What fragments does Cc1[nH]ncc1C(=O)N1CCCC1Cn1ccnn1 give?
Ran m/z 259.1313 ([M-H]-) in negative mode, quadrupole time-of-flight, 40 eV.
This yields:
68.025 100
81.047 11
108.034 6
108.048 2
109.041 3
119.046 3
148.052 3
176.081 2
190.099 27
213.115 2
